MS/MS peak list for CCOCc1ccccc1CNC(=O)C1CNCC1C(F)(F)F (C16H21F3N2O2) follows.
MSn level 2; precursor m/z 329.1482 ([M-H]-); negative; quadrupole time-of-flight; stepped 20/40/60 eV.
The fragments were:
mz = [309.1384, 289.1390, 289.1347, 269.1357, 269.1290, 260.1138, 242.1172, 223.0881, 195.0915, 140.0412, 118.0500, 92.0145]
rel = [24, 49, 94, 20, 100, 7, 15, 35, 10, 43, 7, 56]
ann = ["", "", "C16H18FN2O2-", "", "C16H17N2O2-", "C12H15F3N2O-", "C13H15F3N-", "", "C13H11N2-", "", "", "C5H2NO-"]
